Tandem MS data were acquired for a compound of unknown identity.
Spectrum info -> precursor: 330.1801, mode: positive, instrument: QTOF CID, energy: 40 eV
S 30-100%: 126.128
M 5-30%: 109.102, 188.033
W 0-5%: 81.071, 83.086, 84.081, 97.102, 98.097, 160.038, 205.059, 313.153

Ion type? [M+H]+. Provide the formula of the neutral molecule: C16H22F3N3O. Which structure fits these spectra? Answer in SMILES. Cc1ncc(C(F)(F)F)cc1C(=O)NC1CCNCC(C)(C)C1. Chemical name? N-(6,6-dimethylazepan-4-yl)-2-methyl-5-(trifluoromethyl)pyridine-3-carboxamide.
